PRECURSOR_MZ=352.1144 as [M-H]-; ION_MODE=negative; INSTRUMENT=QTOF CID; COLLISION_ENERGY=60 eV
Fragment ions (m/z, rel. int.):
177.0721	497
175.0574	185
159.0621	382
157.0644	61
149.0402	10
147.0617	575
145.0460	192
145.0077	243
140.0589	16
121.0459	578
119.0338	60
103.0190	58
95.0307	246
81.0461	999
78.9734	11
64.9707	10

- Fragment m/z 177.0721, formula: C11H10FO-
- What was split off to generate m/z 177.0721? C5H9N3O2S
- Molecular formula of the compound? C16H20FN3O3S
- Can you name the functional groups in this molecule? sulfonamide; benzene ring; pyrazole; aryl fluoride
- Elucidated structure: Cn1cc(S(=O)(=O)NCC2(c3ccc(F)cc3)CCOCC2)cn1
